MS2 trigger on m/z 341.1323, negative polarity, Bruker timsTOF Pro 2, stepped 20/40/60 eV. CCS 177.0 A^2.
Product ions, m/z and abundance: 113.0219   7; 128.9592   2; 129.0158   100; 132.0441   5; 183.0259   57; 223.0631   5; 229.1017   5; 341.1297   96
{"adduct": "[M-H]-", "candidate_formulas": "C16H20F2N2O4 (+1.4 ppm), C24H19FO (-7.1 ppm), C22H18N2O2 (+8.0 ppm), C15H28Cl2O4 (+9.1 ppm); 65 CHNOPSFCl formulas within 10 ppm", "formula": "C16H20F2N2O4", "rdbe": "7", "name": "3-{4-[2-(2,3-difluorophenoxy)propanoyl]piperazin-1-yl}propanoic acid", "smiles": "CC(Oc1cccc(F)c1F)C(=O)N1CCN(CCC(=O)O)CC1"}
